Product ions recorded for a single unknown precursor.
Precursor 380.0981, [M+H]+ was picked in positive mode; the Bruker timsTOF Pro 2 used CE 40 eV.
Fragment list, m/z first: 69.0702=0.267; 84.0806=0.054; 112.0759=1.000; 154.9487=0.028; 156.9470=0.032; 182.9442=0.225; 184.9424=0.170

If [M+H]+ is correct, the neutral compound is 380.0981 - 1.0073 = 379.0908 Da.
The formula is C17H22BrN3O2 (+3.4 ppm, RDBE 8).
Main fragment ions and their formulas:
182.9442 C7H4BrO+, loss of C10H19N3O
112.0759 C6H10NO+, loss of C11H13BrN2O
84.0806 C5H10N+, loss of C12H13BrN2O2; tetrahydropyridinium (piperidine type)
69.0702 C5H9+, loss of C12H14BrN3O2
Cleavage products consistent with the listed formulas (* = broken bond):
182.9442 *C(=O)c1cccc(Br)c1
112.0759 *C(=O)N1CCCCC1
84.0806 *N1CCCCC1
69.0702 *CCCCC*
Final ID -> O=C(c1cccc(Br)c1)N1CCN(C(=O)N2CCCCC2)CC1 | C17H22BrN3O2
